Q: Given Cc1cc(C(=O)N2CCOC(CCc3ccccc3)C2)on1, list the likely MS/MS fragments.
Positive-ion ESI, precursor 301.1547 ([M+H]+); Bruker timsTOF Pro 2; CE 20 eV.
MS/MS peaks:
(131.086 100) C10H11+;(301.156 44) C17H21N2O3+;(153.067 22) C7H9N2O2+;(183.078 17) C8H11N2O3+;(154.051 15) C7H8NO3+;(171.078 14) C7H11N2O3+;(283.146 7) C17H19N2O2+;(91.055 4) C7H7+
